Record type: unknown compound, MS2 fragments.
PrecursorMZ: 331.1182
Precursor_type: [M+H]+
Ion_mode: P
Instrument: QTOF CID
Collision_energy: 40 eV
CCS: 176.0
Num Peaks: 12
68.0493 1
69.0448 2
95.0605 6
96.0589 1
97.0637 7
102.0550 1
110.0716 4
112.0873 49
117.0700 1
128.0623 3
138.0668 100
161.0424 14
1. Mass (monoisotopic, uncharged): 330.1104
2. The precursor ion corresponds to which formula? C14H15F4N4O+
3. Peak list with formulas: 138.0668 C6H8N3O+; 112.0873 C5H10N3+; 95.0605 C5H7N2+
4. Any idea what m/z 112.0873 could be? C5H10N3+
5. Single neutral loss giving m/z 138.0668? C8H7F4N
6. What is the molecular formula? C14H14F4N4O
7. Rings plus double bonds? 8
8. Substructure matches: urea; benzene ring; pyrazole; trifluoromethyl; aryl fluoride
9. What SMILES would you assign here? Cc1cc(NC(=O)NC(c2ccc(F)cc2)C(F)(F)F)n(C)n1
10. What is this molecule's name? 3-(1,3-dimethyl-1H-pyrazol-5-yl)-1-[2,2,2-trifluoro-1-(4-fluorophenyl)ethyl]urea
